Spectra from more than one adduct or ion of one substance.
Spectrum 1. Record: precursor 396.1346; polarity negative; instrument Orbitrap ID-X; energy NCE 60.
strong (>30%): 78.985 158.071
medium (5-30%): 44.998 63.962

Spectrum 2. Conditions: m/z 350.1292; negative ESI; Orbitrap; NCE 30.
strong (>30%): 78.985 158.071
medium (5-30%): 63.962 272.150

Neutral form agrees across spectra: 351.1364 from 396.1346 as [M+HCOO]-, 351.1365 from 350.1292 as [M-H]-.
formula: C15H21N5O3S
smiles: Cc1cc(-c2ccncc2)nn1CCNC(=O)CN(C)S(C)(=O)=O
